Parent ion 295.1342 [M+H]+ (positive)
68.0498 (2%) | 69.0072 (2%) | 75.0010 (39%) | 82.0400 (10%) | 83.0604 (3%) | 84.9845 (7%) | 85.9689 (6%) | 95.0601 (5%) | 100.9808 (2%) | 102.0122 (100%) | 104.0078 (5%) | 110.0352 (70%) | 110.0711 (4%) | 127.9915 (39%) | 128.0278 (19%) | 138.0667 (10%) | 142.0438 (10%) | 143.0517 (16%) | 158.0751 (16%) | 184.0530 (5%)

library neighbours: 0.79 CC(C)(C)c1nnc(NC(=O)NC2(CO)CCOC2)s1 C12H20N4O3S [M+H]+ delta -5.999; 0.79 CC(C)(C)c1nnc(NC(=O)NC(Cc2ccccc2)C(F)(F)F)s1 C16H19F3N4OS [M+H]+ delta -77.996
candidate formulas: C13H24Cl2N2O (+1.2 ppm), C12H18N6OS (+2.2 ppm), C14H27ClS2 (+9.0 ppm); 30 CHNOPSFCl formulas within 10 ppm
formula: C12H18N6OS
rdbe: 7
smiles: CCn1cc(NC(=O)Nc2nnc(C(C)(C)C)s2)cn1
instrument: Bruker timsTOF Pro 2
collision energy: 60 eV
ccs: 175.3
